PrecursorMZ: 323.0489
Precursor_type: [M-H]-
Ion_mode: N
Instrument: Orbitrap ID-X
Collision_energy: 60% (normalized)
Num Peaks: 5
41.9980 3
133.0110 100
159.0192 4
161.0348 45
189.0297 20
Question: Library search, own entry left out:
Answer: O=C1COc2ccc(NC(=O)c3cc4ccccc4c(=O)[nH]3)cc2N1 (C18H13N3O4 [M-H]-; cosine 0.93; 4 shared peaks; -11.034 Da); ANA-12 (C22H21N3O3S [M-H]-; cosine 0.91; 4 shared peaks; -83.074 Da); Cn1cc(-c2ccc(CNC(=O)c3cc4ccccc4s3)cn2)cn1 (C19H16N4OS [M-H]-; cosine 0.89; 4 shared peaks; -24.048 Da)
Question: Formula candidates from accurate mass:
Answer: C16H14ClFO4 (-0.9 ppm), C17H12N2O3S (-2.1 ppm), C10H9FN8O2S (+2.6 ppm), C12H15F3N2OS2 (-5.0 ppm); 47 CHNOPSFCl formulas within 5 ppm
Question: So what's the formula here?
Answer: C17H12N2O3S
Question: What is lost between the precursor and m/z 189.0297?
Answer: C8H6S
Question: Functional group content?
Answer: amide; lactam; benzene ring; thiophene
Question: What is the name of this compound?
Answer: N-(3-oxo-3,4-dihydro-2H-1,4-benzoxazin-6-yl)-1-benzothiophene-2-carboxamide
Question: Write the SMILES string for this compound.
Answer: O=C1COc2ccc(NC(=O)c3cc4ccccc4s3)cc2N1
